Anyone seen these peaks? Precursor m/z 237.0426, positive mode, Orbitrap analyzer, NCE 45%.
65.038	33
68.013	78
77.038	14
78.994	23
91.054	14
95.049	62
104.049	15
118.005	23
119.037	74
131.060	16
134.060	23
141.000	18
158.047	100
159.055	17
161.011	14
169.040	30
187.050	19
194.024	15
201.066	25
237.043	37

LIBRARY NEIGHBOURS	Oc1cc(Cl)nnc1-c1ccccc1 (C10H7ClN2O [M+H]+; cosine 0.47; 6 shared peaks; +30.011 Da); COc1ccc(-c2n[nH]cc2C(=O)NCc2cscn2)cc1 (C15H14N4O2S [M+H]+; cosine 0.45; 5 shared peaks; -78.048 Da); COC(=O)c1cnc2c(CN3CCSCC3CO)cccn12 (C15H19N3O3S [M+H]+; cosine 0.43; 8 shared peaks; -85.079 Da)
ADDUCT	[M+H]+
NEUTRAL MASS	236.0353
FORMULA	C11H9ClN2O2
FRAGMENTS	201.066 C11H9N2O2+; 187.050 C10H7N2O2+; 169.040 C10H5N2O+; 159.055 C9H7N2O+; 158.047 C9H6N2O+
NEUTRAL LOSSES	ClH (hydrogen chloride) to 201.066
CLASS	Diazines / Pyridazines and derivatives
SMILES	COc1cc(Cl)nn(-c2ccccc2)c1=O
